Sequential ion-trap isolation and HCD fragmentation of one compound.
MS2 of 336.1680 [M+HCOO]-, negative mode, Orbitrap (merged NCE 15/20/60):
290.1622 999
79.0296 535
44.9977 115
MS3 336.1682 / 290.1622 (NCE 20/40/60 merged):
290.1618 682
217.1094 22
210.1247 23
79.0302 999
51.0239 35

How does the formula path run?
C15H22N5O4-, minus CH2O2 gives C14H20N5O2-
- What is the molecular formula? C14H21N5O2
- Structure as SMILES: CN(C)C(=O)CN1CCC(NC(=O)c2ccnnc2)CC1
